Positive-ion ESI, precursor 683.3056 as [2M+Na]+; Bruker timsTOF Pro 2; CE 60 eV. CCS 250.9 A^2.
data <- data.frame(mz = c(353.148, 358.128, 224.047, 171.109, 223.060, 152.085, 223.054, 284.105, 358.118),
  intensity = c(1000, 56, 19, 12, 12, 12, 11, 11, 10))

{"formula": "C18H22N2O4", "fragments": "353.148 C18H22N2NaO4+", "groups": "carboxylic acid; amide; benzene ring; piperidine", "name": "4-{[(1-cyclopropanecarbonylpiperidin-3-yl)formamido]methyl}benzoic acid", "smiles": "C(=O)(C1CC1)N1CCCC(C(=O)NCc2ccc(C(=O)O)cc2)C1"}
